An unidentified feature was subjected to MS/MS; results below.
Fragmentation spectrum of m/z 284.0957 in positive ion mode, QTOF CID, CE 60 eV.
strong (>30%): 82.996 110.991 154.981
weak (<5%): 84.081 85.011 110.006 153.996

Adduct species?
[M+H]+
Empirical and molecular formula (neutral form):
C13H17NO4S
Connectivity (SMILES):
CCN(CC1CCCO1)C(=O)c1ccc(C(=O)O)s1
